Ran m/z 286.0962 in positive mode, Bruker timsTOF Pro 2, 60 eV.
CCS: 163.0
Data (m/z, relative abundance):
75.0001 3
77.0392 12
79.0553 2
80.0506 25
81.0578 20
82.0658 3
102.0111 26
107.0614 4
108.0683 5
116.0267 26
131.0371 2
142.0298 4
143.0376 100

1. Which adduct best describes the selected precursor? [M+H]+
2. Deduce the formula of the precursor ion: C12H17ClN3O3+
3. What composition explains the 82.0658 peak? C5H8N+
4. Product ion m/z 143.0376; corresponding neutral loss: C6H9NO3
5. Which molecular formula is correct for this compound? C12H16ClN3O3
6. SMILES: Cc1nn(CC(=O)NC2(C(=O)O)CCC2)c(C)c1Cl
